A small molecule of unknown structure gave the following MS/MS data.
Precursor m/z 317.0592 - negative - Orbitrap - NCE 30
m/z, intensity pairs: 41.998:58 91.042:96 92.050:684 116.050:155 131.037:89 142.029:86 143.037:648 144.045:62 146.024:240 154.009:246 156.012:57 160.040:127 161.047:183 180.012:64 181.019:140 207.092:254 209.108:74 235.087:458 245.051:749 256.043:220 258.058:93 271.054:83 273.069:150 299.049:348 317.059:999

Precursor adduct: [M-H]-
What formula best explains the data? C15H14N2O4S
Predicted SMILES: O=C(C=Cc1cccc(S(=O)(=O)Nc2ccccc2)c1)NO
Proposed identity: Belinostat
